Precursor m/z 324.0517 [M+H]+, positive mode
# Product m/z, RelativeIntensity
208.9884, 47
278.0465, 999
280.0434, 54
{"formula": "C12H12F3NO4S", "fragments": "278.0465 C11H11F3NO2S+, 208.9884 C7H4F3O2S+", "smiles": "FC(F)(F)c1ccccc1S(=O)(=O)N1CCCC1C(=O)O", "instrument": "Bruker timsTOF Pro 2", "collision_energy": "20 eV", "ccs": "154.3"}
